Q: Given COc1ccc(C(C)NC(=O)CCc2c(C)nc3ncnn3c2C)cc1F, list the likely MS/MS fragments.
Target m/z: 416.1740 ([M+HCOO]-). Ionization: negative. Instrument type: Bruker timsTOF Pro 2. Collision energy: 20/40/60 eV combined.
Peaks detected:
>30%: m/z 175.100,370.168
5-30%: m/z 83.037,125.040,147.064,147.070,152.049,152.054,152.057,159.069,160.075,195.070,210.091
<5%: m/z 124.035,144.037,159.066,180.049,210.094,340.119,340.126
CCS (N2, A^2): 194.9
